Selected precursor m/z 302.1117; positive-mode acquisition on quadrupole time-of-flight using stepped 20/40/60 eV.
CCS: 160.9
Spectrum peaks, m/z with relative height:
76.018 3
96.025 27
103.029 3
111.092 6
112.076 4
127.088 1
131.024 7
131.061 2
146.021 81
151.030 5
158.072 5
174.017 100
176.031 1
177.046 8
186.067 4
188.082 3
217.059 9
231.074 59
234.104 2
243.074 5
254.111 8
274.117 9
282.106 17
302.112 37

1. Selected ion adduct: [M+H]+
2. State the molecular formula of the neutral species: C13H14F3N3O2
3. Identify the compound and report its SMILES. CC1C(=O)N(C)CCN1C(=O)c1cccnc1C(F)(F)F
